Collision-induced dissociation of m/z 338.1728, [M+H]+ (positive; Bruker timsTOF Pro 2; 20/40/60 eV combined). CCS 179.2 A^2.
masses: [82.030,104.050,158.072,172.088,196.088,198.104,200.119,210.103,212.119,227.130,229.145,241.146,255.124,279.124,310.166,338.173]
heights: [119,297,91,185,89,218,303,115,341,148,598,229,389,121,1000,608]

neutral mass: 337.1651
precursor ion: C17H20N7O+
fragments: 255.124 C14H15N4O+, 229.145 C13H17N4+, 227.130 C13H15N4+, 212.119 C13H14N3+, 200.119 C12H14N3+, 198.104 C12H12N3+, 172.088 C10H10N3+, 82.030 C4H4NO+
formula: C17H19N7O
rdbe: 12
groups: amide, benzene ring, piperidine
name: 1-(1-methyl-1H-1,2,3-triazole-5-carbonyl)-3-(3-phenyl-1H-1,2,4-triazol-5-yl)piperidine
smiles: Cn1nncc1C(=O)N1CCCC(c2nc(-c3ccccc3)n[nH]2)C1
